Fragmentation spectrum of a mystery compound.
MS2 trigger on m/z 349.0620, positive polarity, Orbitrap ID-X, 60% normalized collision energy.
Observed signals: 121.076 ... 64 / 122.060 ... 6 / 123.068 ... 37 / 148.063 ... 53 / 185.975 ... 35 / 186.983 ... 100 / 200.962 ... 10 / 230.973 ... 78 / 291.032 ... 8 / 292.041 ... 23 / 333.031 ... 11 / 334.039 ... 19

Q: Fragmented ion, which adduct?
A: [M+H]+
Q: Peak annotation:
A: 334.039 C15H12Cl2N4O+, 186.983 C7H5Cl2N2+, 121.076 C7H9N2+
Q: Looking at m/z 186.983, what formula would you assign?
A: C7H5Cl2N2+
Q: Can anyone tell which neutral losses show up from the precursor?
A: CH3 (a methyl radical) to 334.039
Q: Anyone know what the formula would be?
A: C16H14Cl2N4O
Q: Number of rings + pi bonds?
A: 11
Q: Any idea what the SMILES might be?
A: N(C(=O)c1cn2cc(Cl)cc(Cl)c2n1)c1ccc(N(C)C)cc1
